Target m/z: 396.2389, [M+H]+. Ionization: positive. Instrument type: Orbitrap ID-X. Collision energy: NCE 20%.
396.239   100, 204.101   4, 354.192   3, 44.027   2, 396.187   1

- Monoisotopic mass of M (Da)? 395.2321
- Write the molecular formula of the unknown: C22H29N5O2
- Hydrogen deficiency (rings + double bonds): 11
- Suggested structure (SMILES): CC(C)n1c(N2CC3CN(C(=O)C4CCC(=O)NC4)CC3C2)nc2ccccc21
